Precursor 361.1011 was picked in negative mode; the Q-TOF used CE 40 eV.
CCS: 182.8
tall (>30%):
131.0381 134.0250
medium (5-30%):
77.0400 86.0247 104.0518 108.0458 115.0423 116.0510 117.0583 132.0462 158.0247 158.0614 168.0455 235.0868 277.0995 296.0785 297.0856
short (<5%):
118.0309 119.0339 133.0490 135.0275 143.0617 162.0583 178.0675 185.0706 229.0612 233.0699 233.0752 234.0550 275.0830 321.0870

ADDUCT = [M-H]-
PRECURSOR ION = C18H15F2N2O4-
FORMULA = C18H16F2N2O4
RDBE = 11
SMILES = O=C(Nc1ccccc1OCC(F)F)c1cccc(N2CCOC2=O)c1
